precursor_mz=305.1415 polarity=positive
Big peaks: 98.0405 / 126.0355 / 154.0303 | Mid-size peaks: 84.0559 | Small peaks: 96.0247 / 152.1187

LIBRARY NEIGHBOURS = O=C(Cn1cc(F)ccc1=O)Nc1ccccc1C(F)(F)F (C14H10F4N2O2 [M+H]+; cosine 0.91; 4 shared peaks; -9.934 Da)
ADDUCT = [M+H]+
CANDIDATE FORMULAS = C12H18F2N4O3 (-1.6 ppm), C15H17FN4O2 (+2.2 ppm), C8H14F2N10O (+7.3 ppm); 34 CHNOPSFCl formulas within 10 ppm
FORMULA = C15H17FN4O2
PRECURSOR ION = C15H18FN4O2+
FRAGMENTS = 154.0303 C7H5FNO2+; 126.0355 C6H5FNO+; 98.0405 C5H5FN+; 84.0559 C3H6N3+
RDBE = 9
SMILES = O=C(Cn1cc(F)ccc1=O)Nc1ccnn1C1CCCC1
INSTRUMENT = Bruker timsTOF Pro 2
COLLISION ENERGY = 40 eV
CCS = 168.7
